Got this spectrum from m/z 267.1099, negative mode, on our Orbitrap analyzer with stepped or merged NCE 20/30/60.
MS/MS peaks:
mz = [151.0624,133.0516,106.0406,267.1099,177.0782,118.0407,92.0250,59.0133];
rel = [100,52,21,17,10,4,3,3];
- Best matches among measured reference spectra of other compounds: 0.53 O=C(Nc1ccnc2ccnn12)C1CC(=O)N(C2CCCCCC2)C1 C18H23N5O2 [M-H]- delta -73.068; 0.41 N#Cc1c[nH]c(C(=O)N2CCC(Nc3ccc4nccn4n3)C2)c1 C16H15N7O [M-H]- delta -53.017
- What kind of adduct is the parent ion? [M-H]-
- Which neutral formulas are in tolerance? C11H16N4O4 (+0.1 ppm), C11H24O3S2 (+1.8 ppm), C13H23Cl2F (+4.1 ppm), C8H17FN4O5 (-4.2 ppm), C12H12N8 (-4.9 ppm); 7 CHNOPSFCl formulas within 5 ppm
- What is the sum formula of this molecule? C11H16N4O4
- What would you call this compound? pentostatin
- Candidate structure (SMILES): C1(O)CC(n2cnc3c2NC=NCC3O)OC1CO
- Known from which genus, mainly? Streptomyces
